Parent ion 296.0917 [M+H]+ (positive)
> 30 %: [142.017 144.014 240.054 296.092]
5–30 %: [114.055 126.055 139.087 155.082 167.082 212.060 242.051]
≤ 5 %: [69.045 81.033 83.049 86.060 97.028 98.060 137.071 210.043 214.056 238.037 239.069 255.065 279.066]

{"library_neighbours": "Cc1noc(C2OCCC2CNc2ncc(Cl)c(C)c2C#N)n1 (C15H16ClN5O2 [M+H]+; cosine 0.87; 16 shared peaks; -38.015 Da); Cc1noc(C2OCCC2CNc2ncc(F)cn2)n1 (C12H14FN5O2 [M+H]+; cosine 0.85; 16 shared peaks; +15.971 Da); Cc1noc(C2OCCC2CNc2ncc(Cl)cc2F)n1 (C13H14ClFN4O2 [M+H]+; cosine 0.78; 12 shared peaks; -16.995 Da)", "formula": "C12H14ClN5O2", "fragments": "212.060 C9H11ClN3O+; 167.082 C8H11N2O2+; 155.082 C7H11N2O2+; 142.017 C5H5ClN3+; 126.055 C6H8NO2+", "smiles": "Cc1noc(C2OCCC2CNc2ncc(Cl)cn2)n1", "instrument": "Bruker timsTOF Pro 2", "collision_energy": "20 eV", "ccs": "161.5"}
